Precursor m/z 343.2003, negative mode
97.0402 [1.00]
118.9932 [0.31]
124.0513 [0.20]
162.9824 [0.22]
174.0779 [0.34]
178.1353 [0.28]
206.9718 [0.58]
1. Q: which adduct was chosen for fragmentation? [M-H]-
2. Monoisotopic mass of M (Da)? 344.2073
3. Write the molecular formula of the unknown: C16H24N8O
4. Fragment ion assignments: 178.1353 C10H16N3-
5. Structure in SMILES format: C1CC(c2nc(C)n3c2CN(C(=O)Cn2cnnn2)CC3)CCN1C
6. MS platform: Orbitrap ID-X
7. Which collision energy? merged NCE 20/30/60
